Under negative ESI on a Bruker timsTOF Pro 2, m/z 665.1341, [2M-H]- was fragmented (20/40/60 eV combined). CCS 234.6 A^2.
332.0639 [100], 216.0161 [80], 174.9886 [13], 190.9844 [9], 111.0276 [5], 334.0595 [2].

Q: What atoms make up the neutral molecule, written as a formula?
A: C13H19NO5S2
Q: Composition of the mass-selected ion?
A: C26H37N2O10S4-
Q: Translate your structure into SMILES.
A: Cc1cc(C)c(S(=O)(=O)N2CC(C)(C)OCC2C(=O)O)s1
